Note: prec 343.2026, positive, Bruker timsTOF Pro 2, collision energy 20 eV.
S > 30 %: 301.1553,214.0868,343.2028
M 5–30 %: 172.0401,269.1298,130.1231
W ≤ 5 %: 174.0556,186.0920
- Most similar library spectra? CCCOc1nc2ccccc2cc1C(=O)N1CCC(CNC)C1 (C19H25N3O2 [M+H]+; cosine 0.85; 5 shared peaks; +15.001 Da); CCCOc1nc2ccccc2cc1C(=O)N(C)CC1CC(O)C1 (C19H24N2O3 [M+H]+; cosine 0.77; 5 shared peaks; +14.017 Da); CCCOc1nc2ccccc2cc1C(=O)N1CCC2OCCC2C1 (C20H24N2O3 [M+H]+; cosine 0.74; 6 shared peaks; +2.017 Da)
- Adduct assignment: [M+H]+
- Formulas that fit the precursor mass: C13H32ClN4O2P (+0.5 ppm), C19H31ClO3 (-2.5 ppm), C11H28FN6O3P (+2.5 ppm), C20H26N2O3 (+2.9 ppm), C18H23FN6 (-4.4 ppm); 39 CHNOPSFCl formulas within 10 ppm
- Which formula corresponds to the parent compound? C20H26N2O3
- Which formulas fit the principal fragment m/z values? 301.1553 C17H21N2O3+, 269.1298 C16H17N2O2+, 214.0868 C13H12NO2+, 172.0401 C10H6NO2+, 130.1231 C7H16NO+
- From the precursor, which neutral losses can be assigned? C3H6 (propene) to 301.1553
- How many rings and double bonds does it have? 9
- Top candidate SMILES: CCCOc1nc2ccccc2cc1C(=O)N1CCCC(COC)C1
